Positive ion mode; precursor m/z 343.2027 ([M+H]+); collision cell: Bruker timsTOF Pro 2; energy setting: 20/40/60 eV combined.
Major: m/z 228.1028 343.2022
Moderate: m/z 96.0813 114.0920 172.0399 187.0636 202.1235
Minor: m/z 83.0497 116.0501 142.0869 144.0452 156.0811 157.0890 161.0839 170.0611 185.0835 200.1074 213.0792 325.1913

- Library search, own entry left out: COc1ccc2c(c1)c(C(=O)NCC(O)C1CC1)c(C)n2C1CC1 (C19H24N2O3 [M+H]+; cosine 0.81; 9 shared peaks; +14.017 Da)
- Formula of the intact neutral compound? C20H26N2O3
- 2D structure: COc1ccc2c(c1)c(C(=O)N(C)C1CCCC1O)c(C)n2C1CC1
